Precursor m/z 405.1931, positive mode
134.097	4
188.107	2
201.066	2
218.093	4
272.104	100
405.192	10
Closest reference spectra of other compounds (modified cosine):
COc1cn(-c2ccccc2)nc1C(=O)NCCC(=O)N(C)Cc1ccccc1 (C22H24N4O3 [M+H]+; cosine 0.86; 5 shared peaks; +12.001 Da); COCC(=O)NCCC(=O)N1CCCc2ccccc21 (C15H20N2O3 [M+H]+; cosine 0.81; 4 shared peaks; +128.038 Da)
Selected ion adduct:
[M+H]+
Top-ranked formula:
C23H24N4O3
What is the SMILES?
O=C(CCc1nnc(-c2ccccc2)o1)NCCC(=O)N1CCCc2ccccc21
Which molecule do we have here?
N-[3-oxo-3-(1,2,3,4-tetrahydroquinolin-1-yl)propyl]-3-(5-phenyl-1,3,4-oxadiazol-2-yl)propanamide
MS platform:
Bruker timsTOF Pro 2
Collision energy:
20 eV
CCS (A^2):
199.8
